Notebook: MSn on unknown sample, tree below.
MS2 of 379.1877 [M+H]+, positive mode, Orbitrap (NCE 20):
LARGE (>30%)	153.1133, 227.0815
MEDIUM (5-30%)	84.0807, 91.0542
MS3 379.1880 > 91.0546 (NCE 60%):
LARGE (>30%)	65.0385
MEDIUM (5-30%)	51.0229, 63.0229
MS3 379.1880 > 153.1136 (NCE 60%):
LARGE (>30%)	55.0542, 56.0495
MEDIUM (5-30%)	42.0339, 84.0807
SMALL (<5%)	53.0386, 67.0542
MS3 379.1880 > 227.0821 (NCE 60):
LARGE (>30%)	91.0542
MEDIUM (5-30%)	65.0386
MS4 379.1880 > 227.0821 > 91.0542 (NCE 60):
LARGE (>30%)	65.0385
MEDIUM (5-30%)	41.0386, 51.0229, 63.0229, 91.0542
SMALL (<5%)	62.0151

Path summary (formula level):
C20H23N6O2+ -(C13H16N6O2)-> C7H7+
C20H23N6O2+ -(C13H10N2O2)-> C7H13N4+
C20H23N6O2+ -(C7H12N4)-> C13H11N2O2+ -(C6H4N2O2)-> C7H7+
FORMULA	C20H22N6O2
SMILES	O=C(Nc1cccn(Cc2ccccc2)c1=O)N1CCC(n2ccnn2)CC1
